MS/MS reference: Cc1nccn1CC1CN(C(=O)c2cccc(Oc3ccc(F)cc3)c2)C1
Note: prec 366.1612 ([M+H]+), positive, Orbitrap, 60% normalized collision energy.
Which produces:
ABUNDANT [> 30 %]: 159.060,215.051
LESS ABUNDANT [5–30 %]: 82.065,83.060,95.060,123.091,133.044,205.066
LOW ABUNDANCE [≤ 5 %]: 94.065,187.055
